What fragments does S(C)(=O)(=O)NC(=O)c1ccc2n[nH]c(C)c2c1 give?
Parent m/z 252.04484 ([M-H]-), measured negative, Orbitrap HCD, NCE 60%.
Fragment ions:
strong (>30%): 41.99800
medium (5-30%): 174.06639 131.06070 76.96964
weak (<5%): 252.04410 130.05292 63.96183
